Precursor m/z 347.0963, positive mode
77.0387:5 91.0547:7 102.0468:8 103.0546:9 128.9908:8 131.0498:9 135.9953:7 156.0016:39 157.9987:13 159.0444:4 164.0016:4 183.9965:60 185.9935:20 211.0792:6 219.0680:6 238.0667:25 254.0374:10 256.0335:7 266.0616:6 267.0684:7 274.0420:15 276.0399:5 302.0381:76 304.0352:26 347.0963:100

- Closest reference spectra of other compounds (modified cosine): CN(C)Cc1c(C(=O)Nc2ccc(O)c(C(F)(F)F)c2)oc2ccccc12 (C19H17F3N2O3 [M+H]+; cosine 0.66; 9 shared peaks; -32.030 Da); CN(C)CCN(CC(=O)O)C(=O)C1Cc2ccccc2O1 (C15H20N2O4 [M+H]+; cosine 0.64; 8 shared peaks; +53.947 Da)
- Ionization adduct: [M+H]+
- Uncharged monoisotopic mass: 346.0884
- Possible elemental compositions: C18H16ClFN2O2 (+1.7 ppm), C13H19ClN4O3S (+6.9 ppm), C11H21ClF2N4S2 (+7.5 ppm), C11H21ClFN2O5P (+8.6 ppm); 99 CHNOPSFCl formulas within 10 ppm
- Which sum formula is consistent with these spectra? C18H16ClFN2O2
- Neutral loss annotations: C2H7N (dimethylamine or ethylamine) to 302.0381
- Structural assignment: CN(C)Cc1c(C(=O)Nc2ccc(Cl)cc2F)oc2ccccc12
- Instrument: Bruker timsTOF Pro 2
- Which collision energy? stepped 20/40/60 eV
- Collision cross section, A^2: 183.3
